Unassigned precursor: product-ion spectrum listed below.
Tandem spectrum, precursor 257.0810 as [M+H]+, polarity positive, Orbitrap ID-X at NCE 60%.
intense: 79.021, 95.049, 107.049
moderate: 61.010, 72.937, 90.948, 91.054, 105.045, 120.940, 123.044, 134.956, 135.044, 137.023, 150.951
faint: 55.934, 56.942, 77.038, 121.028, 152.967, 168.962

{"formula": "C15H12O4", "smiles": "O=C1c2ccc(O)cc2OCC1c1ccc(O)cc1", "name": "dihydrodaidzein", "main_family": "Fabaceae"}
